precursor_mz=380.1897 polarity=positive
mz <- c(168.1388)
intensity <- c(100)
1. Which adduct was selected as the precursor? [M+H]+
2. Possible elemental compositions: C18H23F2N5O2 (+1.2 ppm), C13H26F5N5S (-1.3 ppm), C21H25N5S (-1.7 ppm); 60 CHNOPSFCl formulas within 10 ppm
3. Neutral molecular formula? C18H23F2N5O2
4. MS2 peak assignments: 168.1388 C10H18NO+
5. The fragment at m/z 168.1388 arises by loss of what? C8H6F2N4O
6. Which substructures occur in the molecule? tertiary amine, benzene ring, morpholine
7. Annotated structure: FC(F)Oc1ccc(-n2nnnc2CN2CCOC3(CCCCC3)C2)cc1
8. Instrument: Bruker timsTOF Pro 2
9. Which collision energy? 20 eV
10. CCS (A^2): 195.3
